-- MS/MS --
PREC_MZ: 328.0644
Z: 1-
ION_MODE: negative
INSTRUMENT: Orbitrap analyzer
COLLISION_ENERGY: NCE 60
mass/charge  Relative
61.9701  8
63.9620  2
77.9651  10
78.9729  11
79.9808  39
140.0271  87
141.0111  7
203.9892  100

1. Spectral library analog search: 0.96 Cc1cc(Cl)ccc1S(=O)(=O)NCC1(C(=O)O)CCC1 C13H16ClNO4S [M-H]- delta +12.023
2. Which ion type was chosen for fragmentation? [M-H]-
3. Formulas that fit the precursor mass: C20H12ClN3 (-0.9 ppm), C9H16F5NO4S (-1.0 ppm), C12H16ClN5O2S (+1.1 ppm), C17H13ClFN3O (-4.4 ppm); 35 CHNOPSFCl formulas within 5 ppm
4. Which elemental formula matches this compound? C12H16ClN5O2S
5. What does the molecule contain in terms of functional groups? sulfonamide; benzene ring; aryl chloride
6. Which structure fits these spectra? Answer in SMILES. Cc1cc(S(=O)(=O)NCc2nc(N(C)C)n[nH]2)ccc1Cl
